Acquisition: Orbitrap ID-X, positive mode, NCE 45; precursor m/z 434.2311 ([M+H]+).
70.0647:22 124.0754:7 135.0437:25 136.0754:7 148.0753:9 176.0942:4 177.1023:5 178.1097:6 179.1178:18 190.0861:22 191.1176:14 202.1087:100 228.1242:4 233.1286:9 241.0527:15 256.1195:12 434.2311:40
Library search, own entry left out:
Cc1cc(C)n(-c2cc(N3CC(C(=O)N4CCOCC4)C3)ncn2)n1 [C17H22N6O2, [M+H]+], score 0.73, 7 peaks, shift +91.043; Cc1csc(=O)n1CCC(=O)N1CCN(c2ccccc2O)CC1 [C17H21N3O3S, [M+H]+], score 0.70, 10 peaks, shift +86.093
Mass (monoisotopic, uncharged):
433.2226
Predicted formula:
C23H27N7O2
Functional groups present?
amide, phenol, aniline nitrogen, benzene ring, piperazine, pyrazole, pyrimidine
Tentative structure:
Cc1cc(C)n(-c2cc(N3CC(C(=O)N4CCN(c5ccc(O)cc5)CC4)C3)ncn2)n1
